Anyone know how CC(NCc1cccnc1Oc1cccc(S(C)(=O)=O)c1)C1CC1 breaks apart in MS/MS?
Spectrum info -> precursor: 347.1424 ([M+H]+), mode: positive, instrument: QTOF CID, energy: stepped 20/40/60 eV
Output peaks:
- strong (over 30%): 182.0609 [C12H8NO+] 183.0680 [C12H9NO+] 262.0537 [C13H12NO3S+]
- medium (5 to 30%): 279.0801 [C13H15N2O3S+] 184.0754 [C12H10NO+] 347.1437 [C18H23N2O3S+]
Ion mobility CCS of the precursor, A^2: 178.4
